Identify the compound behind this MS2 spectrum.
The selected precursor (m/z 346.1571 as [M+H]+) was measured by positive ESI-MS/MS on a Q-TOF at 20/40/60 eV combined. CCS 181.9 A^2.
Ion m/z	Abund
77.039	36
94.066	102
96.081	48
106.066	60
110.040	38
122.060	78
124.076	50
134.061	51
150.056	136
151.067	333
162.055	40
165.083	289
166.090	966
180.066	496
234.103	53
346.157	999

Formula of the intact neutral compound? C18H20FN3O3
Putative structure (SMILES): CN1CCN(C(=O)c2coc(C3CCOCC3)n2)c2cc(F)ccc21
Record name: 6-fluoro-1-methyl-4-[2-(oxan-4-yl)-1,3-oxazole-4-carbonyl]-1,2,3,4-tetrahydroquinoxaline
